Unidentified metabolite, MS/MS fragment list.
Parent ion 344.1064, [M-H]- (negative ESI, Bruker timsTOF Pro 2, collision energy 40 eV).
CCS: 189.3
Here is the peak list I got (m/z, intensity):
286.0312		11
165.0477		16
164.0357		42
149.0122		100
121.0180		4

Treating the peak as [M-H]- leaves a neutral of 344.1064 + 1.0073 = 345.1137 Da.
formula_candidates=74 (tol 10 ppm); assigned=C19H20ClNO3; error=+1.5 ppm; rdbe=10
Diagnostic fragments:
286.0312 C15H9ClNO3-, loss of C4H10
165.0477 C10H10Cl-, loss of C9H9NO3
164.0357 C8H6NO3-, loss of C11H13Cl
The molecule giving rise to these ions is COc1ccc(NC(=O)C2(c3cccc(Cl)c3)CCC2)cc1OC (C19H20ClNO3).
